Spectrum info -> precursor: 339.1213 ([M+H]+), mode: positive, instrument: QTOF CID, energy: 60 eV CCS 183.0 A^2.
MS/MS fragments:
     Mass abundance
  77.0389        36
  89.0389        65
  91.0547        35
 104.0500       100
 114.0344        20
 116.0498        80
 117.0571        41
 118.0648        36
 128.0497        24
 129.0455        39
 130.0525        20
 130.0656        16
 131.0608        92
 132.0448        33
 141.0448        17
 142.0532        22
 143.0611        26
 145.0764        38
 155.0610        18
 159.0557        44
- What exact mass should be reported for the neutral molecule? 338.1127
- Ion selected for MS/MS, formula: C16H15N6O3+
- Assign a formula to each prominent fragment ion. 159.0557 C9H7N2O+, 145.0764 C9H9N2+, 143.0611 C9H7N2+, 131.0608 C8H7N2+, 129.0455 C8H5N2+
- Formula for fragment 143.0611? C9H7N2+
- For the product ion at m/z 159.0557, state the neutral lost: C7H8N4O2
- what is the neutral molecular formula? C16H14N6O3
- Anyone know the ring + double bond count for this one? 13
- Which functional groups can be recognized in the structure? pyridine
- Annotation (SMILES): Cc1nc(Cc2noc(-c3cc(C4CC4)nc4onc(C)c34)n2)no1
